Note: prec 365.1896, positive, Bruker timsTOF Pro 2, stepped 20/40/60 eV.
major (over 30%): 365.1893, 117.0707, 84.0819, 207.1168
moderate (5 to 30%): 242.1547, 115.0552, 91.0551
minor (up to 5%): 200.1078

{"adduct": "[M+H]+", "formula": "C19H28N2O3S", "smiles": "CCN(C1CCN(C(=O)CC2CCc3ccccc32)CC1)S(C)(=O)=O"}
